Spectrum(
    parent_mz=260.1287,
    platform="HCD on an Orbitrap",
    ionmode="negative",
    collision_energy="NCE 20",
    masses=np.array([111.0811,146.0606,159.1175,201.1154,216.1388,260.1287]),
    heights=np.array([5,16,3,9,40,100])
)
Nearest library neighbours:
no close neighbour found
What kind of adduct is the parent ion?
[M-H]-
Candidate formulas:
C10H20ClN5O (+1.3 ppm), C9H20N5O2P (+2.0 ppm), C15H19NO3 (-2.0 ppm); 7 CHNOPSFCl formulas within 5 ppm
Formula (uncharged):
C15H19NO3
Structure, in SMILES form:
CN(CC(=O)O)C(=O)C1(c2ccccc2)CCCC1
